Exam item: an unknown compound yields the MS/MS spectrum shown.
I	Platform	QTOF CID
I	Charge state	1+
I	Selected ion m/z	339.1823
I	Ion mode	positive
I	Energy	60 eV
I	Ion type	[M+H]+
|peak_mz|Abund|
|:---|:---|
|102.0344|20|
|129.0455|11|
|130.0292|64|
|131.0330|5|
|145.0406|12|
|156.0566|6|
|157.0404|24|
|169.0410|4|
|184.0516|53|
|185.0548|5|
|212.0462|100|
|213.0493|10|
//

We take [M+H]+, so the intact neutral weighs 339.1823 - 1.0073 = 338.1750 Da.
Mass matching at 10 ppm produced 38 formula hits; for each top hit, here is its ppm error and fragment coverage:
C19H22N4O2 +2.2 ppm, 94%
C14H23ClN8 +4.7 ppm, 71%
C12H19FN10O +6.8 ppm, 75%
Given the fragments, C19H22N4O2 is the most plausible formula (+2.2 ppm; RDBE 11).
Can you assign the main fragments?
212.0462 C11H6N3O2+, loss of C8H17N
184.0516 C10H6N3O+, loss of C9H17NO
169.0410 C10H5N2O+, loss of C9H18N2O
156.0566 C9H6N3+, loss of C10H17NO2
Bond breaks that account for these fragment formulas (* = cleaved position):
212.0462 *C(=O)c1c[nH]n2c1nc(=O)c1ccccc12
184.0516 *c1c[nH]n2c1nc(=O)c1ccccc12
Annotation: CC(C)CCN(C(=O)c1c[nH]n2c1nc(=O)c1ccccc12)C1CC1, C19H22N4O2
